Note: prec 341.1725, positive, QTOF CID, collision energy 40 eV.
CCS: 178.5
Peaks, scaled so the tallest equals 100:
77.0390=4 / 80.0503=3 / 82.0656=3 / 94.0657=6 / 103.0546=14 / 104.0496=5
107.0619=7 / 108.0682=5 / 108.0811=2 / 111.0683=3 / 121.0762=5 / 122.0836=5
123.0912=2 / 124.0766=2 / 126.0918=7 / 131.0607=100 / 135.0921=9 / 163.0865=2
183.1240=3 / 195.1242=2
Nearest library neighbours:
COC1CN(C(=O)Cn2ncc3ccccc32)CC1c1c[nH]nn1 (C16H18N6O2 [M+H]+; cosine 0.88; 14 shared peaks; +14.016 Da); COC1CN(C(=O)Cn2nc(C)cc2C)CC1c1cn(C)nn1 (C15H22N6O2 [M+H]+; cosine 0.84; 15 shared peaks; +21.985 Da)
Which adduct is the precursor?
[M+H]+
Provide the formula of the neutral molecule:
C17H20N6O2
Formula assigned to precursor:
C17H21N6O2+
Annotate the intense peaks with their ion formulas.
131.0607 C8H7N2+; 126.0918 C7H12NO+; 107.0619 C6H7N2+
What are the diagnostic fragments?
77.0390 = phenyl
Canonical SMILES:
COC1CN(C(=O)Cn2ncc3ccccc32)CC1c1cn(C)nn1
